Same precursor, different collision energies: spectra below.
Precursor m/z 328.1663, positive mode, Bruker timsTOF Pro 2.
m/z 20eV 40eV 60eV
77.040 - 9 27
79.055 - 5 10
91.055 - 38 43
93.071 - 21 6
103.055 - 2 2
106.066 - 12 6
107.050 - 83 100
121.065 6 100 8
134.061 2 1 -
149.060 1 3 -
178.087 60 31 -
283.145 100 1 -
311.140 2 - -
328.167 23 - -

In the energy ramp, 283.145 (C17H19N2O2+) starts as the base peak and 107.050 (C7H7O+) ends as it.
{"adduct": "[M+H]+", "formula": "C18H21N3O3", "smiles": "CNC(=O)COc1cccc(CNC(C(N)=O)c2ccccc2)c1", "name": "2-[3-({[carbamoyl(phenyl)methyl]amino}methyl)phenoxy]-N-methylacetamide"}
